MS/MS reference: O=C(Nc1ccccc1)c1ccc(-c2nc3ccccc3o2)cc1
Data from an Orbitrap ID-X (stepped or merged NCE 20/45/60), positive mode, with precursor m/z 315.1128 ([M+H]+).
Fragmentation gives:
{"peakList": [[65.0382, 3], [92.0491, 10], [95.0487, 4], [120.0442, 5], [166.0650, 4], [194.0598, 38], [195.0677, 17], [196.0755, 10], [222.0550, 52], [315.1127, 100]]}
